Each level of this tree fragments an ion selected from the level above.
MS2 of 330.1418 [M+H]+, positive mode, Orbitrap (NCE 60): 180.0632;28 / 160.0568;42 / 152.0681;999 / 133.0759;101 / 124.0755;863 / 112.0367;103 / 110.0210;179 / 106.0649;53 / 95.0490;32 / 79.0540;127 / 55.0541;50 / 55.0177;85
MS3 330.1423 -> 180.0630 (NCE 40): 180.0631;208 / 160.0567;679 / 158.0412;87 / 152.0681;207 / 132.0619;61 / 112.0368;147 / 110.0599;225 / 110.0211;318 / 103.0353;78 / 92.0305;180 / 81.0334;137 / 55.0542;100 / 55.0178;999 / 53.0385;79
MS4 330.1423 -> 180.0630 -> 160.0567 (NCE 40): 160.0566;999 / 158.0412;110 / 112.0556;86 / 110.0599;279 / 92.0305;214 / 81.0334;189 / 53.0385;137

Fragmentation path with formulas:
C15H19F3N3O2+ -(C8H10N2O)-> C7H9F3NO+ -(FH)-> C7H8F2NO+
Formula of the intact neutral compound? C15H18F3N3O2. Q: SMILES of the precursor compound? CCc1ccnc(C(=O)NC2CCCN(CC(F)(F)F)C2=O)c1.
